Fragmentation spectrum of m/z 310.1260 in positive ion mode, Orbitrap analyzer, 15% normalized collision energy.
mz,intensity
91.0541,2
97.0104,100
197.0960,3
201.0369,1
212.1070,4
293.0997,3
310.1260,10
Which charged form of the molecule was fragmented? [M+H]+. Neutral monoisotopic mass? 309.1187. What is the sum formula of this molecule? C19H19NOS. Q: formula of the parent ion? C19H20NOS+. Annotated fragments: 293.0997 C19H17OS+, 212.1070 C14H14NO+, 97.0104 C5H5S+. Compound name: N-[3-(benzyloxy)benzyl]-N-(2-thienylmethyl)amine. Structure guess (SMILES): c1(CNCc2cccc(OCc3ccccc3)c2)cccs1.
